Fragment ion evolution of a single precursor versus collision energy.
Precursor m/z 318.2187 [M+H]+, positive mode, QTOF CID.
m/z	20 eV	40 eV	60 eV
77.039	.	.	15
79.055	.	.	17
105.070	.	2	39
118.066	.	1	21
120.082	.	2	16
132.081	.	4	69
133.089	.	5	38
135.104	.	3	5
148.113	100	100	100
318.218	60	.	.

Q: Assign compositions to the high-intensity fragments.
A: 148.113 C10H14N+; 133.089 C9H11N+; 132.081 C9H10N+; 120.082 C8H10N+; 118.066 C8H8N+; 105.070 C8H9+; 77.039 C6H5+
Q: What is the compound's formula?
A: C18H27N3O2
Q: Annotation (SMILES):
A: CC(=O)N1CCC(NC(=O)CN(C)c2cc(C)ccc2C)CC1
